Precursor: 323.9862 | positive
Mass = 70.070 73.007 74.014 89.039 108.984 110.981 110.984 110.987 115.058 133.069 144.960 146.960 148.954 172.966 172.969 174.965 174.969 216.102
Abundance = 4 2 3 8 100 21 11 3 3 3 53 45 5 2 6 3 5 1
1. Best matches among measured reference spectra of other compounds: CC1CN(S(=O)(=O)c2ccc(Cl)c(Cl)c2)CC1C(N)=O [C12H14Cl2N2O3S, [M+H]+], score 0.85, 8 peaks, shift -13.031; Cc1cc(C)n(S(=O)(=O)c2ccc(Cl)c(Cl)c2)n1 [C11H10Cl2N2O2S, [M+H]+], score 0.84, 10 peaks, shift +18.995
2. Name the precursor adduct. [M+H]+
3. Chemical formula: C11H11Cl2NO4S
4. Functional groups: carboxylic acid; sulfonamide; benzene ring; aryl chloride
5. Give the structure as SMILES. C=CCN(CC(=O)O)S(=O)(=O)c1cccc(Cl)c1Cl
6. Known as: 2-[N-(prop-2-en-1-yl)-2,3-dichlorobenzenesulfonamido]acetic acid
7. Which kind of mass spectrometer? Bruker timsTOF Pro 2
8. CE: 60 eV
9. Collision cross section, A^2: 169.4
